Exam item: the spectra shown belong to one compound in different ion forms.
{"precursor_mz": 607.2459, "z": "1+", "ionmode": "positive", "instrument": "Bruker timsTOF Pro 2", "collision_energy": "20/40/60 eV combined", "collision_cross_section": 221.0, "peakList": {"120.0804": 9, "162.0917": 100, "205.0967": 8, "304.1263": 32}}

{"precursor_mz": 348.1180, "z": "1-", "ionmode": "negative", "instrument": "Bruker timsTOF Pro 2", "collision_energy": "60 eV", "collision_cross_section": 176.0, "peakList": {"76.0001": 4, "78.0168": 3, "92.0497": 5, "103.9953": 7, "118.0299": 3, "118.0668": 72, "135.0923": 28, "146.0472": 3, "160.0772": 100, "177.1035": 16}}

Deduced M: 303.1193 from 607.2459 as [2M+H]+, 303.1198 from 348.1180 as [M+HCOO]-.
Formula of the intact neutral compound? C13H16F3N3O2
Assign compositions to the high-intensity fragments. from the [2M+H]+ precursor, 304.1263 C13H17F3N3O2+; 205.0967 C11H13N2O2+; 162.0917 C10H12NO+; 120.0804 C8H10N+
Give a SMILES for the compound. CC(=O)Nc1cccc(C(C)NC(=O)NCC(F)(F)F)c1
Putative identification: N-[3-(1-{[(2,2,2-trifluoroethyl)carbamoyl]amino}ethyl)phenyl]acetamide
